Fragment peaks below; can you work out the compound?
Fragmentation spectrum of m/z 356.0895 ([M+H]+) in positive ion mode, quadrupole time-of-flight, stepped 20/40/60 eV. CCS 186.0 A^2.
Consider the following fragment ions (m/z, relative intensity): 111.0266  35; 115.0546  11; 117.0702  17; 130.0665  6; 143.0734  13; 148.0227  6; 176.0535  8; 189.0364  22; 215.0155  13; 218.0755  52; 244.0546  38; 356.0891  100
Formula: C18H17N3OS2
Smiles: CC(C(=O)Nc1nnc(C2(c3ccccc3)CC2)s1)c1ccsc1
Name: N-[5-(1-phenylcyclopropyl)-1,3,4-thiadiazol-2-yl]-2-(thiophen-3-yl)propanamide
